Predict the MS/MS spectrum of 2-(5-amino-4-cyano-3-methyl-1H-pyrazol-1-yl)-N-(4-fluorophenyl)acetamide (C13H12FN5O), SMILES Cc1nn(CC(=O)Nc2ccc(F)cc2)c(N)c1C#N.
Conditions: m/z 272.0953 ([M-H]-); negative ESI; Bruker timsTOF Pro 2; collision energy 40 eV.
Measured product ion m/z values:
strong (>30%): 110.041 120.021 120.044 121.052 161.047
medium (5-30%): 65.016 133.051 135.068
